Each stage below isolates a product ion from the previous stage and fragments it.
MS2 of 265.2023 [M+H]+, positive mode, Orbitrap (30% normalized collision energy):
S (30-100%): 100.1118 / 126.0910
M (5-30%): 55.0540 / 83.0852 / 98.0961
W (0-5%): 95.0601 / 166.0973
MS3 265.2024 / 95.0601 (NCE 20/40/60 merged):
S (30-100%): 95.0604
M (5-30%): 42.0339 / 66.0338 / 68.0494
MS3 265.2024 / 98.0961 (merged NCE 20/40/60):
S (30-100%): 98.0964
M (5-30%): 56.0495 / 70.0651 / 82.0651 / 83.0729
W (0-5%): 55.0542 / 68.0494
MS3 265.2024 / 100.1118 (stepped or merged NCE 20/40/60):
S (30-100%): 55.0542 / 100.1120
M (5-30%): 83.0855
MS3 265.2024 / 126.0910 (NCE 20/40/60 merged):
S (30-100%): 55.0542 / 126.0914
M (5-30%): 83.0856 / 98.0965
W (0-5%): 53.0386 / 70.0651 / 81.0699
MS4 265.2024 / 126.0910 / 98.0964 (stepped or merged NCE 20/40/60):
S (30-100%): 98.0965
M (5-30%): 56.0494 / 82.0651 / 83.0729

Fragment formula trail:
C14H25N4O+, minus C9H18N2O gives C5H7N2+
C14H25N4O+, minus C8H13N3O gives C6H12N+
C14H25N4O+, minus C8H11N3O gives C6H14N+
C14H25N4O+, minus C7H13N3 gives C7H12NO+, minus CO gives C6H12N+
{"formula": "C14H24N4O", "smiles": "Cc1[nH]ncc1CCCNC(=O)N1CCCCC1C"}
